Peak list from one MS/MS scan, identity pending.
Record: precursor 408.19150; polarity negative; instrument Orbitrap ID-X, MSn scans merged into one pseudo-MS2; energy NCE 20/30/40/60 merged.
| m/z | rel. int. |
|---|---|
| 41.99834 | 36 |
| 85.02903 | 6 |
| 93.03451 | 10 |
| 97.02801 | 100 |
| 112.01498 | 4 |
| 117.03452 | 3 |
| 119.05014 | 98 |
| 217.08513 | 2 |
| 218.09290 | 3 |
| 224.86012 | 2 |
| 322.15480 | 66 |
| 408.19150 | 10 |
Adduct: [M-H]-
Formula: C23H27N3O4
Smiles: Cc1ccc(Cn2nc(CCCc3ccc(OC(C)(C)C(=O)O)cc3)[nH]c2=O)cc1
